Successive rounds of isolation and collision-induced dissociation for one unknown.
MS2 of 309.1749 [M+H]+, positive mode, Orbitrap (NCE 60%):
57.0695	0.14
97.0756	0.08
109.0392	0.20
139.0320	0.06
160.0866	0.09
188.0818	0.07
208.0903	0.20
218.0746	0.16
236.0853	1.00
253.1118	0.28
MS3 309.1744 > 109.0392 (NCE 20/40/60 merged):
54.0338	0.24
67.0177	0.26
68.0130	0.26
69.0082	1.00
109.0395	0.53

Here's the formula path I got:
C15H25N4OS+ -(C10H20N2S)-> C5H5N2O+
Give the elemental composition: C15H24N4OS. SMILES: n1c(N2CCC(C(=O)NC(C)(C)C)C2)cc(C)nc1SC.
